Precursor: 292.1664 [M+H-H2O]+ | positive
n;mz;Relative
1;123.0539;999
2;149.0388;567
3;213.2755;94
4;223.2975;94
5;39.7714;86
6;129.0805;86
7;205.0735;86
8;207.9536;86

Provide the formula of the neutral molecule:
C15H23N3O4
Annotate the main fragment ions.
129.0805 C6H11NO2+, 123.0539 C6H7N2O+
Canonical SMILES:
CCOC1CC(NC(=O)c2cn(C)nc2C)(C(=O)O)C1(C)C
Instrument:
Bruker timsTOF Pro 2
Energy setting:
40 eV
CCS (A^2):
167.8
